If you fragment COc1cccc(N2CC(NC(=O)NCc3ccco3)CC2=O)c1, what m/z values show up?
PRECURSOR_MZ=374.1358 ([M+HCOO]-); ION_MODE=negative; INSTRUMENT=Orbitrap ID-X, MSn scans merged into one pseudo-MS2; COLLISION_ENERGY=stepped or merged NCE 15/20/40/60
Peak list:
m/z 374.1347 I 6.3
m/z 328.1294 I 57.2 C17H18N3O4-
m/z 189.0669 I 10.9 C10H9N2O2-
m/z 188.0715 I 37.8 C11H10NO2-
m/z 173.0480 I 17.1 C10H7NO2-
m/z 144.0455 I 17.7 C9H6NO-
m/z 139.0513 I 13.3 C6H7N2O2-
m/z 138.0562 I 3.6 C7H8NO2-
m/z 96.0453 I 43.2 C5H6NO-
m/z 79.0189 I 2.8 C5H3O-
m/z 66.0347 I 4.1 C4H4N-
m/z 58.0297 I 4.8 C2H4NO-
m/z 44.9977 I 100.0
m/z 41.9983 I 13.9 CNO-
